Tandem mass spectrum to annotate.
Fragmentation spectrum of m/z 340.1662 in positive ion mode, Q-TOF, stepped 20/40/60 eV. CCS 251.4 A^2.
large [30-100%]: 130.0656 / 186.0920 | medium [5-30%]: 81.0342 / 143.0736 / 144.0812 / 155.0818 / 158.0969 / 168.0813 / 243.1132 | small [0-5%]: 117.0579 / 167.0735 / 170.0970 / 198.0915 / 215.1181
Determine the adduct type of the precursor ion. [M+H]+. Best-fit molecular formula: C19H21N3O3. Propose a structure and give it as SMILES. O=C(CNC(=O)CCCc1c[nH]c2ccccc12)NCc1ccco1.
